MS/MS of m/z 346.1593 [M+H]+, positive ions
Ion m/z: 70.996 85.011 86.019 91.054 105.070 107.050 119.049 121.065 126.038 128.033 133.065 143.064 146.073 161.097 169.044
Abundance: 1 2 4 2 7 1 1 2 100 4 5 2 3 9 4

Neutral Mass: 345.1511
Candidate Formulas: C11H23N9S2 (+0.7 ppm), C18H23N3O2S (+2.7 ppm), C13H29FNO4PS (-5.4 ppm), C15H19N7O3 (-8.4 ppm); 59 CHNOPSFCl formulas within 10 ppm
Formula: C18H23N3O2S
Fragments: 169.044 C7H9N2OS+; 161.097 C11H13O+; 133.065 C9H9O+; 126.038 C6H8NS+; 105.070 C8H9+
Name: 1-[(4,5-dimethyl-1,3-thiazol-2-yl)methyl]-3-{[1-(2-methoxyphenyl)cyclopropyl]methyl}urea
Smiles: COc1ccccc1C1(CNC(=O)NCc2nc(C)c(C)s2)CC1
Instrument: Bruker timsTOF Pro 2
Collision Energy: 40 eV
Ccs: 180.1
